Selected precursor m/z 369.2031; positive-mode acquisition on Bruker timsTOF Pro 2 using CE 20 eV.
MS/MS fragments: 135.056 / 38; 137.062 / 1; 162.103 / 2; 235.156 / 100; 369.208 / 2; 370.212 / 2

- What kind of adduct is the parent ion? [M+H]+
- Which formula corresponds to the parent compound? C19H24N6O2
- Assigned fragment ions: 235.156 C12H19N4O+, 135.056 C7H7N2O+
- Substructures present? urea, pyridine, morpholine, pyrrolidine, pyrimidine
- Structure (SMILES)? Cc1ccc(NC(=O)N2CCOC(c3ccnc(N4CCCC4)n3)C2)cn1
